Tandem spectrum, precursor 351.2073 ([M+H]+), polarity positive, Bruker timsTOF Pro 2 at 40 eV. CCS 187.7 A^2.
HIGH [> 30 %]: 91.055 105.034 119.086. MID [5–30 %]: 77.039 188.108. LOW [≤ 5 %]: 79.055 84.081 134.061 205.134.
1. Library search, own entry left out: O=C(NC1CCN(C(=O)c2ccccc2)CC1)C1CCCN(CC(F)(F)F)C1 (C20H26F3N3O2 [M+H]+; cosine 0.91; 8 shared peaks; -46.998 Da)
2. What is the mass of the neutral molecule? 350.1994
3. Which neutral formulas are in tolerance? C16H32Cl2N4 (-1.1 ppm), C22H26N2O2 (+1.7 ppm), C17H24F2N6 (-8.6 ppm); 35 CHNOPSFCl formulas within 10 ppm
4. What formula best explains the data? C22H26N2O2
5. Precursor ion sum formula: C22H27N2O2+
6. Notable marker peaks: 105.034 = benzoyl, 77.039 = phenyl
7. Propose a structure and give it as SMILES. O=C(c1ccccc1)N1CCC(NC(=O)C(C)(C)c2ccccc2)CC1
8. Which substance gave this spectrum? N-(1-benzoylpiperidin-4-yl)-2-methyl-2-phenylpropanamide
